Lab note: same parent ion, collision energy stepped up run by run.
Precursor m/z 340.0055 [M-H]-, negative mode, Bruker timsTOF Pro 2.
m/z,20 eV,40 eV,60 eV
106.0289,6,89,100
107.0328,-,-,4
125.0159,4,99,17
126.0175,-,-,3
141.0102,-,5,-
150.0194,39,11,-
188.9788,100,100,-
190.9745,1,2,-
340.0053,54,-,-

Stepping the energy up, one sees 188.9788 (C7H6ClO2S-) lose its lead to 106.0289 (C6H4NO-).
Provide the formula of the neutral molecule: C14H12ClNO5S
Compound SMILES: Cc1ccc(Cl)cc1S(=O)(=O)Nc1ccc(C(=O)O)cc1O
